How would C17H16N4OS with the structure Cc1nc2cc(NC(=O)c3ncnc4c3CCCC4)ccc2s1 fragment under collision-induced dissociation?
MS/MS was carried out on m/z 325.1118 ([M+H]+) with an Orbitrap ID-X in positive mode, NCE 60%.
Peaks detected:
79.0208	3
79.0537	3
106.0645	2
107.0599	2
133.0757	12
135.0914	23
150.0004	6
161.0706	4
165.0480	3
191.0272	100
